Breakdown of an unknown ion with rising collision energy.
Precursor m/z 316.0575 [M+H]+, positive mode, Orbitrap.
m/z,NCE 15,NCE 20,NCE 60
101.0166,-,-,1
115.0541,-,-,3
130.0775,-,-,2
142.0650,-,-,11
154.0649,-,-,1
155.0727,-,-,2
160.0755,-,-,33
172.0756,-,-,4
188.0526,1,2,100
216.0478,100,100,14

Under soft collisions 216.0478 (C12H10NOS+) leads; under hard collisions 188.0526 (C11H10NS+) leads.
- Assign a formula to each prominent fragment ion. 216.0478 C12H10NOS+; 188.0526 C11H10NS+; 142.0650 C10H8N+
- Elemental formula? C15H13N3OS2
- Annotated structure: Cc1cc(SCC(=O)Nc2nccs2)nc2ccccc12
- Can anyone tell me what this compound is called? 2-[(4-methyl-2-quinolinyl)sulfanyl]-N-(1,3-thiazol-2-yl)acetamide
